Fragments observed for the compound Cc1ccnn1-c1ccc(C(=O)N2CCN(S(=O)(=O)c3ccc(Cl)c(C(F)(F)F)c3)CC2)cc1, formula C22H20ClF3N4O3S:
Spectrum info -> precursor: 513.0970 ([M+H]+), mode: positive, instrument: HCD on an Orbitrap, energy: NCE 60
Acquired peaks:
185.0712 100 C11H9N2O+
158.0840 81 C10H10N2+
157.0762 20 C10H9N2+
85.0760 15 C4H9N2+
206.9935 9
56.0495 8 C3H6N+
190.0740 7
178.9873 7 C7H3ClF3+
134.0602 6 C8H8NO+
172.0998 6 C11H12N2+
130.0652 5 C9H8N+
202.0977 5 C11H12N3O+
68.0495 2 C4H6N+
116.0496 2 C8H6N+
242.9495 2 C7H3ClF3O2S+
